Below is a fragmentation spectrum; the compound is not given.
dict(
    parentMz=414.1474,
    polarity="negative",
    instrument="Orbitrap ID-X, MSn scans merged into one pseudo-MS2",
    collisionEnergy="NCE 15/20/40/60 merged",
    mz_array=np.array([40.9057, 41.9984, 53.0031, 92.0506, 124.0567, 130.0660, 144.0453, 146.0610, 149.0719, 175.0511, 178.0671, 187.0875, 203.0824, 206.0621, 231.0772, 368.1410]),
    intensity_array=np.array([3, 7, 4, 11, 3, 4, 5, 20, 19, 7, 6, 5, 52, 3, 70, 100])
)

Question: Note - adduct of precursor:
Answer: [M+HCOO]-
Question: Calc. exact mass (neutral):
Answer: 369.1489
Question: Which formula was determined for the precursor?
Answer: C21H21FN3O5-
Question: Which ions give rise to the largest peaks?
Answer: 368.1410 C20H19FN3O3-; 231.0772 C12H11N2O3-; 203.0824 C11H11N2O2-
Question: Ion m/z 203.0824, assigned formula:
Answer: C11H11N2O2-
Question: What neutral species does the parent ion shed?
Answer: CH2O2 (formic acid from the adduct) to 368.1410
Question: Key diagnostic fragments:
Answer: 41.9984 = cyanate
Question: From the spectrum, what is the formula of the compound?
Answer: C20H20FN3O3
Question: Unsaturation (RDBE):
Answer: 12
Question: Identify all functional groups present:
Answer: amide, lactam, benzene ring, aryl fluoride
Question: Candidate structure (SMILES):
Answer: CNC(=O)c1cccc(NC(=O)C2CC(=O)N(c3ccc(F)c(C)c3)C2)c1
